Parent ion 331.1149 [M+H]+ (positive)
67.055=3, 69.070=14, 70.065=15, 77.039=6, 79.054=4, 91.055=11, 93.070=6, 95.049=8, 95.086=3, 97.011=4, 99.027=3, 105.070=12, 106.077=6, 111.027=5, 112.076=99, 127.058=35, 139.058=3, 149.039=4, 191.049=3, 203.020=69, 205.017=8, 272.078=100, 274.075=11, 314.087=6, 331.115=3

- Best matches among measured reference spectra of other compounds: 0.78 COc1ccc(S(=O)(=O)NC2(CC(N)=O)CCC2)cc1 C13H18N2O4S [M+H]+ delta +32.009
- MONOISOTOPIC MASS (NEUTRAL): 330.1072
- Give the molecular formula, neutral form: C14H22N2O3S2
- Assign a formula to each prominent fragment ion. 272.078 C12H18NO2S2+; 203.020 C8H11O2S2+; 127.058 C7H11S+; 112.076 C6H10NO+; 70.065 C4H8N+
- Neutral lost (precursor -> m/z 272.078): C2H5NO
- Any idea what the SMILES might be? CC(C)(C)c1ccc(S(=O)(=O)NC2(CC(N)=O)CCC2)s1
- Instrument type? Bruker timsTOF Pro 2
- Collision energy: stepped 20/40/60 eV
- CCS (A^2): 177.5
